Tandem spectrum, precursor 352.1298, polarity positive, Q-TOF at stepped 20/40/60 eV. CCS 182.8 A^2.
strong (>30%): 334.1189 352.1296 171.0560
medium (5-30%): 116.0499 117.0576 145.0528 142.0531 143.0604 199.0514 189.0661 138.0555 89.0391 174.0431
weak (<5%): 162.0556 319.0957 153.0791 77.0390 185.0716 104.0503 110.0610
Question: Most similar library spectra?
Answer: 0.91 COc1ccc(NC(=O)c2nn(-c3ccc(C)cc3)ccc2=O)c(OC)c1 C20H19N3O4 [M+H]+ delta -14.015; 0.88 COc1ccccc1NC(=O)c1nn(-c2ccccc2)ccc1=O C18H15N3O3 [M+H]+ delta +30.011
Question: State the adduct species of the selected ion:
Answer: [M+H]+
Question: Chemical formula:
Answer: C19H17N3O4
Question: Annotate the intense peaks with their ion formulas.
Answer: 334.1189 C19H16N3O3+; 199.0514 C11H7N2O2+; 171.0560 C10H7N2O+; 143.0604 C9H7N2+; 142.0531 C9H6N2+
Question: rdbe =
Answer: 13
Question: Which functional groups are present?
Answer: amide; methoxy; benzene ring
Question: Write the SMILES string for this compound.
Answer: COc1ccc(NC(=O)c2nn(-c3ccccc3)ccc2=O)c(OC)c1
